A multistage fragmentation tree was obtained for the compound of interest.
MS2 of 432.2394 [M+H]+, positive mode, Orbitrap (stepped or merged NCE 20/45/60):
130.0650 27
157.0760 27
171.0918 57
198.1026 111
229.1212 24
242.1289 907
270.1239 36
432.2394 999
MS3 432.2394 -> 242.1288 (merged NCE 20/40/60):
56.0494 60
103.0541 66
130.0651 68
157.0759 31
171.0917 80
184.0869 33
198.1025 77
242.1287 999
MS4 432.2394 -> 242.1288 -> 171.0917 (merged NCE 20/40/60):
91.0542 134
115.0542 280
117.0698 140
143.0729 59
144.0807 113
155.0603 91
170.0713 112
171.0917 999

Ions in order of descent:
C25H30N5O2+ -(C11H14N2O)-> C14H16N3O+ -(C3H5NO)-> C11H11N2+
- Chemical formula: C25H29N5O2
- Structure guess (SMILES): O=C(Cn1cc(-c2ccccc2)c(N2CCOCC2)n1)N1CCN(c2ccccc2)CC1
